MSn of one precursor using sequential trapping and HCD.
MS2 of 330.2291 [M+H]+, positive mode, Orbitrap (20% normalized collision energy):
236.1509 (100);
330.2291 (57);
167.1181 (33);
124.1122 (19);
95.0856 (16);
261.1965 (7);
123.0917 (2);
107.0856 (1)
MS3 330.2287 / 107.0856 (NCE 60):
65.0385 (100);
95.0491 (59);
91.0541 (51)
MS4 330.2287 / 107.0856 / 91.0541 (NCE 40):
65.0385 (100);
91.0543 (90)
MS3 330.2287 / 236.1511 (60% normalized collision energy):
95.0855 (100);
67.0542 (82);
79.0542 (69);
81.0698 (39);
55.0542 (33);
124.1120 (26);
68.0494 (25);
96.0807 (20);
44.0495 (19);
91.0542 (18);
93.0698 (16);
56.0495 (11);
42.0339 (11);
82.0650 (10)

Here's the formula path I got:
C18H28N5O+, minus C10H17N5O gives C8H11+, minus CH4 gives C7H7+
C18H28N5O+, minus C7H10 gives C11H18N5O+
Deduce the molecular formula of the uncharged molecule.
C18H27N5O
Connectivity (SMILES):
O=C(NC1CCCC12CC2)N1CC(Cn2cnnc2)C2(CCC2)C1
